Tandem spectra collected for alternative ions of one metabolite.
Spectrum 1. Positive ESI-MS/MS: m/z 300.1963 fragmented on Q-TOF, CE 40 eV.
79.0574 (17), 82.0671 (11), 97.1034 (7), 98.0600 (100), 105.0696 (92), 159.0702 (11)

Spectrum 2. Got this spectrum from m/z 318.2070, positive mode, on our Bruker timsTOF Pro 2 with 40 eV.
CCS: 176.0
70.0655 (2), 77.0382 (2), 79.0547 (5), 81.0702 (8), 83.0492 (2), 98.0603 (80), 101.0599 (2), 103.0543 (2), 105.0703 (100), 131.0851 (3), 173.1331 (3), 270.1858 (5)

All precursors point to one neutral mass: 317.1996 from 300.1963 as [M+H-H2O]+, 317.1997 from 318.2070 as [M+H]+.
1. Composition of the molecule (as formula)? C19H27NO3
2. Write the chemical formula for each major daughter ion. from the [M+H]+ precursor, 270.1858 C18H24NO+; 105.0703 C8H9+; 98.0603 C5H8NO+; 81.0702 C6H9+; 79.0547 C6H7+
3. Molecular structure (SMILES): Cc1cccc(C2(CNC(=O)C3(O)CCOCC3)CCCC2)c1
4. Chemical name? 4-hydroxy-N-{[1-(3-methylphenyl)cyclopentyl]methyl}oxane-4-carboxamide
